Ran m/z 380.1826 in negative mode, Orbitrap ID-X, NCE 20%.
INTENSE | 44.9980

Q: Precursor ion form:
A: [M+HCOO]-
Q: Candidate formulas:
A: C15H27F2N3OS (+0.3 ppm), C17H25N3O4 (-0.3 ppm), C10H25N9O2S (-2.4 ppm), C12H25F4N3O3 (+3.6 ppm); 14 CHNOPSFCl formulas within 5 ppm
Q: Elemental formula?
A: C17H25N3O4
Q: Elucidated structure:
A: O=C(NC1CCC(O)CC1)NC1CCN(C(=O)c2ccco2)CC1
Q: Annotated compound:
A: 1-[1-(furan-2-carbonyl)piperidin-4-yl]-3-[(1r,4r)-4-hydroxycyclohexyl]urea
